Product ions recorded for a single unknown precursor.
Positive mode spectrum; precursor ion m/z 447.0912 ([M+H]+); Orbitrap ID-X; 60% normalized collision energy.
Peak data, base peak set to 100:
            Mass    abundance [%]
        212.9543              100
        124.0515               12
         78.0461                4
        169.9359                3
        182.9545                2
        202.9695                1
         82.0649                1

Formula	C21H23BrN2O4
Groups	amide; methoxy; carbamate; benzene ring; piperidine; aryl bromide
Smiles	COc1ccc(Br)c(C(=O)NCC2CCN(C(=O)Oc3ccccc3)CC2)c1
